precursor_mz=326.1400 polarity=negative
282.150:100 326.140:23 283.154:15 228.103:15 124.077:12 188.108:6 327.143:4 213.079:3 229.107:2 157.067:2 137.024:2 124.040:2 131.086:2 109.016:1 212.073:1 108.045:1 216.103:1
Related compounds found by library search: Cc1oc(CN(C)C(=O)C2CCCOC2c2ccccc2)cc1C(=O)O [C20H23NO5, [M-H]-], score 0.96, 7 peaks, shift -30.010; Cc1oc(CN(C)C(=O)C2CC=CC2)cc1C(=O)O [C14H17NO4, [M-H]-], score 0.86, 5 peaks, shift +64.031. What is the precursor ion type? [M-H]-. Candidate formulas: C10H23FN5O4P (+0.3 ppm), C19H21NO4 (+0.7 ppm), C13H22N5O3P (+3.8 ppm), C10H26N5O3PS (-6.5 ppm), C9H20ClF2N9 (-7.8 ppm); 40 CHNOPSFCl formulas within 10 ppm. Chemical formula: C19H21NO4. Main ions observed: 282.150 C18H20NO2-, 188.108 C12H14NO-, 124.077 C7H10NO-. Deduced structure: Cc1ccccc1C1CC1C(=O)N(C)Cc1cc(C(=O)O)c(C)o1. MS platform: Bruker timsTOF Pro 2. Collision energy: 20/40/60 eV combined. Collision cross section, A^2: 196.0.
